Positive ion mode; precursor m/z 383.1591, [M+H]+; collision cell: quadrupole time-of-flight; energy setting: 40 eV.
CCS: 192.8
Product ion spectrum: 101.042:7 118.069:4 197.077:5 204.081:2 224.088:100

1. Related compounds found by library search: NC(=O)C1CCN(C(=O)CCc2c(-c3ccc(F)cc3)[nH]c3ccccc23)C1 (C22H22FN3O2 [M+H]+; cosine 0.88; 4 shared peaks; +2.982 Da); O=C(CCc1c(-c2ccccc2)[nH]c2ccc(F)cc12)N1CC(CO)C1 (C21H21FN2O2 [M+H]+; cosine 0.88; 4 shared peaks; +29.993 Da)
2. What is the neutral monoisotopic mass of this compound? 382.1515
3. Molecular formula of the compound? C22H23FN2OS
4. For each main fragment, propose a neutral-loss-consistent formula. 224.088 C15H11FN+; 118.069 C5H12NS+; 101.042 C5H9S+
5. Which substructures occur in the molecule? amide; thioether; benzene ring; indole; aryl fluoride
6. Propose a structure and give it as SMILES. O=C(CCc1c(-c2ccccc2)[nH]c2ccc(F)cc12)NC1CCSCC1
